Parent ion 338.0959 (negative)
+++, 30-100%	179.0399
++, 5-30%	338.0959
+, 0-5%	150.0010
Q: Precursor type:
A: [M-H]-
Q: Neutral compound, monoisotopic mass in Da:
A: 339.1041
Q: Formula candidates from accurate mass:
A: C11H19F5NO3P (+2.7 ppm), C18H17N3O2S (-2.9 ppm), C10H15F6N3O3 (+4.2 ppm), C12H22ClF4NOS (-4.4 ppm), C11H17N9S2 (-4.9 ppm); 38 CHNOPSFCl formulas within 5 ppm
Q: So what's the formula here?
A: C18H17N3O2S
Q: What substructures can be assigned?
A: amide, thioether, benzene ring
Q: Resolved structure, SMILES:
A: CCC(=O)Nc1ccc(SCc2nnc(-c3ccccc3)o2)cc1
Q: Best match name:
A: N-(4-{[(5-PHENYL-1,3,4-OXADIAZOL-2-YL)METHYL]SULFANYL}PHENYL)PROPANAMIDE
Q: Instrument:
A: Orbitrap ID-X
Q: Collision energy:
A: NCE 20%
